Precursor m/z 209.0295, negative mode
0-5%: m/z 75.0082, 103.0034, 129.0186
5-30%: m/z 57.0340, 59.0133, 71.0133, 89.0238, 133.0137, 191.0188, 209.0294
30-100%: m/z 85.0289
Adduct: [M-H]-
Candidate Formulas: C6H9F2N2O2P (-0.9 ppm), C5H5F3N4O2 (+1.5 ppm), C7H9ClF2N2O (-1.8 ppm), C8H7FN4S (-3.7 ppm), C6H10O8 (-3.8 ppm); 7 CHNOPSFCl formulas within 5 ppm
Formula: C6H10O8
Fragments: 133.0137 C4H5O5-, 85.0289 C4H5O2-, 71.0133 C3H3O2-, 59.0133 C2H3O2-, 57.0340 C3H5O-
Class: Organic oxygen compounds > Organooxygen compounds
Np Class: Fatty acids / Fatty Acids and Conjugates
Groups: carboxylic acid; alcohol
Name: mucic acid
Smiles: O=C(O)C(O)C(O)C(O)C(O)C(=O)O
Instrument: Orbitrap ID-X
Collision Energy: NCE 30
